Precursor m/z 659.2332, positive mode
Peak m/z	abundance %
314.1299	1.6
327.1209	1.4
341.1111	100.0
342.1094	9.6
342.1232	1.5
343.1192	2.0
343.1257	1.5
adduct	[2M+Na]+
formula	C16H18N2O5
precursor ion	C32H36N4NaO10+
fragments	341.1111 C16H18N2NaO5+
instrument	Bruker timsTOF Pro 2
collision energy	20 eV
ccs	261.0
